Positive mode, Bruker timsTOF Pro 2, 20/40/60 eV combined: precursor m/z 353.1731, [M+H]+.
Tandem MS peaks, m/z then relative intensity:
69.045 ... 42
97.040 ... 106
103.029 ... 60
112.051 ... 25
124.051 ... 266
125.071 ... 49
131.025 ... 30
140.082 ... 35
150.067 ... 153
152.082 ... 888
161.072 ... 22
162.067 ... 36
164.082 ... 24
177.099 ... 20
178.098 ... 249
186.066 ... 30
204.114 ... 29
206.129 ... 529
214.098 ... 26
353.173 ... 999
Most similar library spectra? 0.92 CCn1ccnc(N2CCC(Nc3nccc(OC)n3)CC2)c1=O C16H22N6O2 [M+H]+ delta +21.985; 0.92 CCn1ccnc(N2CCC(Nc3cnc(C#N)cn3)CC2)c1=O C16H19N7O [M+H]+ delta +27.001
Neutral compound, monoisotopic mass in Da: 352.1648
Candidate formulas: C15H21FN6O3 (-0.3 ppm), C18H20N6O2 (+3.0 ppm), C22H24O4 (-4.6 ppm), C13H20F4N6O (+6.7 ppm), C15H26F2N2O3S (+7.4 ppm); 57 CHNOPSFCl formulas within 10 ppm
State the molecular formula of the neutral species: C18H20N6O2
Assign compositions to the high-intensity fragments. 206.129 C11H16N3O+; 152.082 C7H10N3O+; 124.051 C5H6N3O+
Rings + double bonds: 12
Can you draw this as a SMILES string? CCn1ccnc(N2CCC(NC(=O)c3ccc(C#N)cn3)CC2)c1=O
Name: 5-cyano-N-[1-(4-ethyl-3-oxo-3,4-dihydropyrazin-2-yl)piperidin-4-yl]pyridine-2-carboxamide
